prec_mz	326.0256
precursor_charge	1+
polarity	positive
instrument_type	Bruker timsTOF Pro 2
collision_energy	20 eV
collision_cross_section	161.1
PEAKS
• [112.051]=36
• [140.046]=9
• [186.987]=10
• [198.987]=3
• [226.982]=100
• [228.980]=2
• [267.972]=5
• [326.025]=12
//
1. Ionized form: [M+H]+
2. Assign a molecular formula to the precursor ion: C11H13BrN5O2+
3. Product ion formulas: 226.982 C8H8BrN2O+; 186.987 C6H8BrN2+; 112.051 C4H6N3O+
4. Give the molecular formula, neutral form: C11H12BrN5O2
5. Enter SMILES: CN(C(=O)Cn1ncn(C)c1=O)c1cc(Br)ccn1
6. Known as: N-(4-bromopyridin-2-yl)-N-methyl-2-(4-methyl-5-oxo-4,5-dihydro-1H-1,2,4-triazol-1-yl)acetamide
